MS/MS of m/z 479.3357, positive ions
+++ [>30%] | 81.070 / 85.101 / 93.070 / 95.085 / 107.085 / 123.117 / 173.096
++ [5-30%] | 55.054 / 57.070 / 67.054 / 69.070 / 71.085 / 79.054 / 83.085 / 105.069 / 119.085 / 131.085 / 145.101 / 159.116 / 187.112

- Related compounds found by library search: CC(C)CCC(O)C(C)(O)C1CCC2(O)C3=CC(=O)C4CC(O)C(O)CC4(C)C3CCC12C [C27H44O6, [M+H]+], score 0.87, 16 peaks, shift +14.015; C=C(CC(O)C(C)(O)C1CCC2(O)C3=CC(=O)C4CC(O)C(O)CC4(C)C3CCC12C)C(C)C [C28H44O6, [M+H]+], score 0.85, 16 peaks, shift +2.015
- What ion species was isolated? [M+H]+
- Proposed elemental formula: C28H46O6
- Diagnostic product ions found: 57.070 = butyl cation
- Into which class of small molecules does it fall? Bile acids, alcohols and derivatives
- Best-matching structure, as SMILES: C(C)(O)(C(O)CC(C)C(C)C)C1CCC2(O)C3=CC(=O)C4CC(O)C(O)CC4(C)C3CCC12C
- Best-known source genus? Polyporus
- Instrument: Orbitrap ID-X
- Energy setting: 60% (normalized)
